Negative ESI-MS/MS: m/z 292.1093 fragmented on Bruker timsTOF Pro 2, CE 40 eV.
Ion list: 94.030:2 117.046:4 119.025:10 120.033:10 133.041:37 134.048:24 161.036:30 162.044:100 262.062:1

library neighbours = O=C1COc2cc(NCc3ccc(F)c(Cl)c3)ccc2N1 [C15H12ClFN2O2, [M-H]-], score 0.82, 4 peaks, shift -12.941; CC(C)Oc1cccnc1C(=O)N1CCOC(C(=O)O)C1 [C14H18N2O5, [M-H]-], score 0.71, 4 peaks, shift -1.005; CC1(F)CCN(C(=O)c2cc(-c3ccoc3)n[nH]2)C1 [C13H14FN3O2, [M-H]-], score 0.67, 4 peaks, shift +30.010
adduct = [M-H]-
neutral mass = 293.1164
formula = C17H15N3O2
fragments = 162.044 C8H6N2O2-; 161.036 C8H5N2O2-; 133.041 C7H5N2O-
groups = lactam, aniline nitrogen, nitrile, benzene ring
smiles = CC(Nc1ccc2c(c1)OCC(=O)N2)c1cccc(C#N)c1
